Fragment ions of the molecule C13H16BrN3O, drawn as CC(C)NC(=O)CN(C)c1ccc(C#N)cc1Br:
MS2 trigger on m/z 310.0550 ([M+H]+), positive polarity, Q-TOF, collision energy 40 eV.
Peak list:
116.0503 ... 4 = C8H6N+
117.0576 ... 3
143.0613 ... 57 = C9H7N2+
206.9563 ... 3 = C8H4BrN2+
207.9635 ... 8 = C8H5BrN2+
222.9875 ... 100 = C9H8BrN2+
Collision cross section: 166.9
